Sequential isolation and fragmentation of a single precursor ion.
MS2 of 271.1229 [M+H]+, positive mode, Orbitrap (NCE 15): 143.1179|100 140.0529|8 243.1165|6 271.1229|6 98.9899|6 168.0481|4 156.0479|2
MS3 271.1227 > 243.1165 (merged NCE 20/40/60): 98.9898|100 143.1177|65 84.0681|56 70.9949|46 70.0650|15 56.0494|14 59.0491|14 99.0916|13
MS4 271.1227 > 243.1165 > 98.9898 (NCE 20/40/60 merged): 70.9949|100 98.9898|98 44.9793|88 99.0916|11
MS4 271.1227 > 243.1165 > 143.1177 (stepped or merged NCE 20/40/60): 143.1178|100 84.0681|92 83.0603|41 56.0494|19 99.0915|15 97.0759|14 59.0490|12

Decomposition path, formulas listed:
C11H19N4O2S+ -(N2)-> C11H19N2O2S+ -(C4H4OS)-> C7H15N2O+
Question: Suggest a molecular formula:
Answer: C11H18N4O2S
Question: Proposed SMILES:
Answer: Cc1nnsc1C(=O)N1CCN(CC(C)O)CC1
